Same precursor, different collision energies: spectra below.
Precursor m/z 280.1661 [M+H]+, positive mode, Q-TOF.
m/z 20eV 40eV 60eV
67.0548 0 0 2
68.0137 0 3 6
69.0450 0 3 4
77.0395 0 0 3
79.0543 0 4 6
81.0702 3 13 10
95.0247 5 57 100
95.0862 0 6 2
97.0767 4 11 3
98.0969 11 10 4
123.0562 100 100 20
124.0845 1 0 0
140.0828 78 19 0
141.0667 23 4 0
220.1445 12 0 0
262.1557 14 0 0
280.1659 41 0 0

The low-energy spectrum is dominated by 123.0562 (C6H7N2O+), the high-energy spectrum by 95.0247 (C4H3N2O+).
- Fragmentation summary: 262.1557 C14H20N3O2+, 220.1445 C12H18N3O+, 140.0828 C6H10N3O+, 123.0562 C6H7N2O+, 98.0969 C6H12N+, 97.0767 C5H9N2+, 95.0247 C4H3N2O+, 81.0702 C6H9+
- Formula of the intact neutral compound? C14H21N3O3
- Output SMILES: CCn1cc(C(=O)NC2(CC(=O)O)CCCCC2)cn1
